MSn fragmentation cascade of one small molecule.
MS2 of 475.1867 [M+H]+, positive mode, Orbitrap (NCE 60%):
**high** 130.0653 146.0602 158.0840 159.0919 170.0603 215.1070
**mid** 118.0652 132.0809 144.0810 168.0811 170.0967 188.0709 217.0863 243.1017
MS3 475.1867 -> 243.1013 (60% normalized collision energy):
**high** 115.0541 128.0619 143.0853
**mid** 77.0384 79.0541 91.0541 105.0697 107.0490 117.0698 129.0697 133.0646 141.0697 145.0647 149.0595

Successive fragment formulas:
C27H27N2O6+ -(C12H12N2O3)-> C15H15O3+
Assigned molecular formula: C27H26N2O6
Proposed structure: CC(Oc1ccc2c3c(c(=O)oc2c1)CCCC3)C(=O)NC(Cc1c[nH]c2ccccc12)C(=O)O
